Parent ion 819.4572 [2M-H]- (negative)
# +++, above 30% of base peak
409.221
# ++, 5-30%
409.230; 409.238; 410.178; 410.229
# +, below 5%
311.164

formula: C23H30N4O3
instrument: Bruker timsTOF Pro 2
collision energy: 40 eV
ccs: 281.3
